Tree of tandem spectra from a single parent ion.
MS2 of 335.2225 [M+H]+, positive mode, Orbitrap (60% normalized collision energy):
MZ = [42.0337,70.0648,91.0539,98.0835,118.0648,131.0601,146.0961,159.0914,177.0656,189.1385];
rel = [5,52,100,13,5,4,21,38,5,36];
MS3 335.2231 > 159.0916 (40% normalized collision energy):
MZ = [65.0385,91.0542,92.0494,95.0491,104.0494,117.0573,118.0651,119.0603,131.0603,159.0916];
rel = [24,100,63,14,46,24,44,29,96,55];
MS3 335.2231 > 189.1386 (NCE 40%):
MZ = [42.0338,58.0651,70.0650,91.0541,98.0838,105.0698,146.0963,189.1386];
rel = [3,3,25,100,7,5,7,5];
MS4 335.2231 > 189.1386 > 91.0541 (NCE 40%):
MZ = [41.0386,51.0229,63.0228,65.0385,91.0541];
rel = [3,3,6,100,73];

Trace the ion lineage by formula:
C21H27N4+ -(C11H16N2)-> C10H11N2+
C21H27N4+ -(C9H10N2)-> C12H17N2+ -(C5H10N2)-> C7H7+
{"formula": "C21H26N4", "smiles": "CCn1c(CN2CCN(Cc3ccccc3)CC2)nc2ccccc21", "name": "2-[(4-benzylpiperazin-1-yl)methyl]-1-ethylbenzimidazole"}
